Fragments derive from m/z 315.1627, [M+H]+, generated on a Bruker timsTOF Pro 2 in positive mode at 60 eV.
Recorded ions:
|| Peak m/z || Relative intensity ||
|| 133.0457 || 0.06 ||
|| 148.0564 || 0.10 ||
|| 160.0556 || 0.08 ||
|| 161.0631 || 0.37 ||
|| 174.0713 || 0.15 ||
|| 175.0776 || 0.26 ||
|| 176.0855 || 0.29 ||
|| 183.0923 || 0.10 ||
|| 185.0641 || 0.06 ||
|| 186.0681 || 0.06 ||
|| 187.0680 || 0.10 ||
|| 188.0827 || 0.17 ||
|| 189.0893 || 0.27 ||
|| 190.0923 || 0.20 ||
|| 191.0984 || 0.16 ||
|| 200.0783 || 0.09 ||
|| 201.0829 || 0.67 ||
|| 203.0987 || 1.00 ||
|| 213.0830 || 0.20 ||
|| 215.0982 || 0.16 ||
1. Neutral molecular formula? C17H19FN4O
2. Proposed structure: C12CNC(=O)N1CCN(c1c(C)c(C)nc3ccc(F)cc13)C2
